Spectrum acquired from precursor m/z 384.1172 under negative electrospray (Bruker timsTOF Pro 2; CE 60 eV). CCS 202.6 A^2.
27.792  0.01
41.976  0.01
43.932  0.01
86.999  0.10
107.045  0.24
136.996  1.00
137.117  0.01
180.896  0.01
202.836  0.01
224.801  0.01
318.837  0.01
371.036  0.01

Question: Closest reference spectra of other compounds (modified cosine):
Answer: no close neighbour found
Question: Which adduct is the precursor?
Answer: [M-H]-
Question: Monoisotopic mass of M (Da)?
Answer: 385.1249
Question: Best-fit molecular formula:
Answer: C17H18F3N3O4
Question: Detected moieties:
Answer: amide, methoxy, benzene ring, trifluoromethyl
Question: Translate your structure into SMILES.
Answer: COC1(CNC(=O)c2cccc(-c3noc(C(F)(F)F)n3)c2)CCOCC1
Question: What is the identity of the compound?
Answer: N-[(4-methoxyoxan-4-yl)methyl]-3-[5-(trifluoromethyl)-1,2,4-oxadiazol-3-yl]benzamide
